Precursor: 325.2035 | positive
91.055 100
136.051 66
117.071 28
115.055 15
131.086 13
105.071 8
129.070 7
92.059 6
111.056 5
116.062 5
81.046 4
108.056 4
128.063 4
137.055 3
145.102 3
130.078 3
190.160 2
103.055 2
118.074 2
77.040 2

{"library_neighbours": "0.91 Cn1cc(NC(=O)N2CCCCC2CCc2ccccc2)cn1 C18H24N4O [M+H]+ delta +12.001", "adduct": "[M+H]+", "neutral_mass": "324.1950", "candidate_formulas": "C19H24N4O (+3.7 ppm), C19H32S2 (+5.2 ppm), C16H28N4OS (-6.7 ppm), C16H34ClO2P (-7.0 ppm), C16H30F2O2S (+8.5 ppm); 22 CHNOPSFCl formulas within 10 ppm", "formula": "C19H24N4O", "smiles": "c1ccccc1CCC1CCN(C(=O)Nc2ccnnc2C)CC1", "instrument": "Bruker timsTOF Pro 2", "collision_energy": "60 eV", "ccs": "190.2"}
